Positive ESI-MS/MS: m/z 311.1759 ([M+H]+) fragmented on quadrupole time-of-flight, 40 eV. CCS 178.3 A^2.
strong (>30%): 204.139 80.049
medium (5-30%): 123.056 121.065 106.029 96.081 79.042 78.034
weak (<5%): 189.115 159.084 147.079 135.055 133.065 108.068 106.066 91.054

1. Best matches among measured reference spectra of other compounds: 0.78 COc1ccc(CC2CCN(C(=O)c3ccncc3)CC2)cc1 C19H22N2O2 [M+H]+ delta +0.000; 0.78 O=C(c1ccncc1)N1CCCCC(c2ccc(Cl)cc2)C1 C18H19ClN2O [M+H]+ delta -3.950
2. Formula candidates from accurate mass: C19H22N2O2 (+1.6 ppm), C14H22F4N2O (+5.8 ppm), C12H19FN8O (+6.6 ppm), C12H27N2O5P (+9.2 ppm); 25 CHNOPSFCl formulas within 10 ppm
3. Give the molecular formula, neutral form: C19H22N2O2
4. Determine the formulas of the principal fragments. 204.139 C13H18NO+; 121.065 C8H9O+; 106.029 C6H4NO+; 80.049 C5H6N+; 78.034 C5H4N+
5. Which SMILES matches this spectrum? c1cnccc1C(=O)N1CCCCCC1c1ccc(OC)cc1
